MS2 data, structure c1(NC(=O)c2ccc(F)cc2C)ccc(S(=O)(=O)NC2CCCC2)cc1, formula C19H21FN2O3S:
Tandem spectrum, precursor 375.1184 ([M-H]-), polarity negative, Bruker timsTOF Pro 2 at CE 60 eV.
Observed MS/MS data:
tall (> 30 %): [227.075 / 118.030]
medium (5–30 %): [109.045 / 117.022 / 107.037 / 226.067]
short (≤ 5 %): [92.050 / 90.034]
CCS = 193.9
